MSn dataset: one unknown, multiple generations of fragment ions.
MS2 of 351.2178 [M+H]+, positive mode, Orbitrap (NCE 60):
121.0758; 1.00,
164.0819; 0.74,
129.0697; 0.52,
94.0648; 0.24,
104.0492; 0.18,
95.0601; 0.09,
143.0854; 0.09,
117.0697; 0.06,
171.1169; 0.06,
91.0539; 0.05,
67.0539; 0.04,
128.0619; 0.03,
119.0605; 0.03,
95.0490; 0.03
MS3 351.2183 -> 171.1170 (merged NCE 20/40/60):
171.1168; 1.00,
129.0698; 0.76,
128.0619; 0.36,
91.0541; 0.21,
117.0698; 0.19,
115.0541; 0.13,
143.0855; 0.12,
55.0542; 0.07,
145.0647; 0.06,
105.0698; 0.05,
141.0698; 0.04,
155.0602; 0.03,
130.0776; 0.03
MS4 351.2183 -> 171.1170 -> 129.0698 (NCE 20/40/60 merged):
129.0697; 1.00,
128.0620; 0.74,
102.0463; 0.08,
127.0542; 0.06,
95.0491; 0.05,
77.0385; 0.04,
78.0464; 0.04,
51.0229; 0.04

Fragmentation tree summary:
C21H27N4O+ -(C8H12N4O)-> C13H15+ -(C3H6)-> C10H9+
Question: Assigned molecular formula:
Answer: C21H26N4O
Question: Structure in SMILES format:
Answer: O=C(NC1CCc2nc[nH]c2C1)NC1C2CCC1Cc1ccccc1C2
